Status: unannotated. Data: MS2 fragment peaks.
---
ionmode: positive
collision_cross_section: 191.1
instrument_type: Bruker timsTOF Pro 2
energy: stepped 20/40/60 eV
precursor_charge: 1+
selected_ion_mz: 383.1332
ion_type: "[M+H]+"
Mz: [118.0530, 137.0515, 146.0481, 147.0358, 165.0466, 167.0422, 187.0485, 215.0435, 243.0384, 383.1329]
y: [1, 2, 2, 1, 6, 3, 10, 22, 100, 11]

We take [M+H]+, so the intact neutral weighs 383.1332 - 1.0073 = 382.1259 Da.
Taking C17H17F3N4O3 from the 137 candidates at 10 ppm (+1.7 ppm error, RDBE 10).
Which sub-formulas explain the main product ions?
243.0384 C10H6F3N2O2+, loss of C7H12N2O
215.0435 C9H6F3N2O+, loss of C8H12N2O2
187.0485 C8H6F3N2+, loss of C9H12N2O3
Fragmentation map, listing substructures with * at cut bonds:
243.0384 *C(=O)c1ccc2c(c1)[nH]c(=O)n2CC(F)(F)F
215.0435 *c1ccc2c(c1)[nH]c(=O)n2CC(F)(F)F
Final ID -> O=C(c1ccc2c(c1)[nH]c(=O)n2CC(F)(F)F)N1CCN2C(=O)CCC2C1 | C17H17F3N4O3
